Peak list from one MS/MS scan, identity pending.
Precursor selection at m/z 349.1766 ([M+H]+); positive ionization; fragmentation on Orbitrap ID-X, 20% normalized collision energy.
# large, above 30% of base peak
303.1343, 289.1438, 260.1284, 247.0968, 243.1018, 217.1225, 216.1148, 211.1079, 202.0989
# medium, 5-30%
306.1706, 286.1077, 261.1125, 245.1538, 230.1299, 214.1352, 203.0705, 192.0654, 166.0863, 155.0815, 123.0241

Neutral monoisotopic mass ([M+H]+): 349.1766 - 1.0073 = 348.1693 Da
A 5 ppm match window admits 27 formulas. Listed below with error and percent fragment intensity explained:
C11H24N8O3S +0.3 ppm, 85%
C18H24N2O5 +2.3 ppm, 97%
C13H25ClN6O3 +4.8 ppm, 82%
m/z 214.1352: C15H18O+ (C18H24N2O5); unassigned (C11H24N8O3S).
The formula C18H24N2O5 best accounts for the observed fragments, at +2.3 ppm and RDBE 8.
Main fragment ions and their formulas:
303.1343 C16H19N2O4+, loss of ethanol (C2H6O)
289.1438 C17H21O4+, loss of CH4N2O
260.1284 C15H18NO3+, loss of C3H7NO2
247.0968 C14H15O4+, loss of C4H10N2O
243.1018 C15H15O3+, loss of C3H10N2O2
217.1225 C14H17O2+, loss of C4H8N2O3
216.1148 C14H16O2+, loss of C4H9N2O3
211.1079 C10H15N2O3+, loss of C8H10O2
202.0989 C13H14O2+, loss of C5H11N2O3
Solution: ethyl 4-(2,3-dimethoxyphenyl)-2-oxo-6-propyl-1,2,3,4-tetrahydropyrimidine-5-carboxylate (C18H24N2O5), SMILES CCCC1=C(C(=O)OCC)C(c2cccc(OC)c2OC)NC(=O)N1.
